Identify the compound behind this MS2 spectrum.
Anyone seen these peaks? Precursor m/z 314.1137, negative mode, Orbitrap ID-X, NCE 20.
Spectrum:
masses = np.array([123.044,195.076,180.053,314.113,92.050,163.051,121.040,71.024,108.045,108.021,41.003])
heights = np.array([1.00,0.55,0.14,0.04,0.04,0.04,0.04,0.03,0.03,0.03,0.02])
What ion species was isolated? [M-H]-
Mass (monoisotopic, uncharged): 315.1219
Looking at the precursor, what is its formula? C16H16N3O4-
Q: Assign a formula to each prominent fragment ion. 195.076 C9H11N2O3-; 180.053 C8H8N2O3-; 163.051 C8H7N2O2-; 123.044 C7H7O2-; 92.050 C6H6N-
Fragment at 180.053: C8H8N2O3-
Mass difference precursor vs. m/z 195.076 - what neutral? C7H5NO
Which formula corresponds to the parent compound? C16H17N3O4
Anyone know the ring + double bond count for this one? 10
Which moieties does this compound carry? amide, methoxy, urea, benzene ring
Structure, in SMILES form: COc1ccccc1OCC(=O)NNC(=O)Nc1ccccc1
